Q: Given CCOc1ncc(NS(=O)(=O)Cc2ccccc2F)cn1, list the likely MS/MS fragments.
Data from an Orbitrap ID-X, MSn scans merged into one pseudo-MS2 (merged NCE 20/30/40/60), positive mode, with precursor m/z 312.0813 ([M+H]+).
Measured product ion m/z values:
peaks:
  - [109.045, 100, "C7H6F+"]
  - [284.050, 61, "C11H11FN3O3S+"]
  - [312.081, 48, "C13H15FN3O3S+"]
  - [111.042, 47, "C4H5N3O+"]
  - [220.088, 31]
  - [139.074, 27, "C6H9N3O+"]
  - [83.029, 20]
  - [158.002, 20, "C4H4N3O2S+"]
  - [87.001, 11]
  - [57.013, 11]
  - [56.037, 10]
  - [114.996, 9]
  - [186.033, 7, "C6H8N3O2S+"]
  - [83.048, 7, "C3H5N3+"]
  - [59.990, 6]
  - [248.119, 5]
  - [55.029, 4]
  - [63.023, 4]
  - [59.029, 3]
  - [85.040, 3]
